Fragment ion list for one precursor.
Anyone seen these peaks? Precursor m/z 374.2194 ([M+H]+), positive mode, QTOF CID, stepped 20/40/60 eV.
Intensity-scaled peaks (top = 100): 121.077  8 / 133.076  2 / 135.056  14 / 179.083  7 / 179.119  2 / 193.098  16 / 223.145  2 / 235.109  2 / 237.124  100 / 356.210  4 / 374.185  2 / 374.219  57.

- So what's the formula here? C19H27N5O3
- What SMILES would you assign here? COCCn1nc(C(=O)N2CCCc3n[nH]cc3C2)c2c1C(C)OC(C)C2
